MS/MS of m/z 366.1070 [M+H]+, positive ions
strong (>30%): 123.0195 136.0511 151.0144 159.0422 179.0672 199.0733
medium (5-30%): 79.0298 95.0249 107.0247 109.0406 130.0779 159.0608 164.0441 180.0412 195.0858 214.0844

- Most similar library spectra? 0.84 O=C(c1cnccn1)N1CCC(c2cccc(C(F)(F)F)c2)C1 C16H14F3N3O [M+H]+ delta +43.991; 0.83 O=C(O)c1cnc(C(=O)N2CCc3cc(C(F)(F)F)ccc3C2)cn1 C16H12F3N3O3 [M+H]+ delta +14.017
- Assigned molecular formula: C17H14F3N3O3
- What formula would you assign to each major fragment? 214.0844 C11H11F3N+; 199.0733 C11H10F3+; 195.0858 C11H11F2N+; 179.0672 C11H9F2+; 159.0608 C11H8F+; 159.0422 C8H6F3+; 151.0144 C6H3N2O3+; 136.0511 C6H6N3O+
- DBE: 11
- Write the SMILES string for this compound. O=C(O)c1cnc(C(=O)N2CCC(c3cccc(C(F)(F)F)c3)C2)cn1
- Which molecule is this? 5-{3-[3-(trifluoromethyl)phenyl]pyrrolidine-1-carbonyl}pyrazine-2-carboxylic acid
- Which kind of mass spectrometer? Bruker timsTOF Pro 2
- CE: 40 eV
- Collision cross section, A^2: 185.6
